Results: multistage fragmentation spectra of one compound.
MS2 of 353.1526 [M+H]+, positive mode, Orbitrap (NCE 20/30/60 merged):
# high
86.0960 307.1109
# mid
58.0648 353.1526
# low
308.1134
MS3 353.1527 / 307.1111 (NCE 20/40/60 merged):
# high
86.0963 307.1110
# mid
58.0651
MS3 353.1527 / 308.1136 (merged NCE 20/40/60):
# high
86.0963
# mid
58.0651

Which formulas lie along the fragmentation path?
C17H25N2O4S+, minus C2H6O gives C15H19N2O3S+
Question: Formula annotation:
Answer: C17H24N2O4S
Question: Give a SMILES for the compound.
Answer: CCOC(=O)c1c(NC(=O)CN(CC)CC)sc2c1CCCC2=O
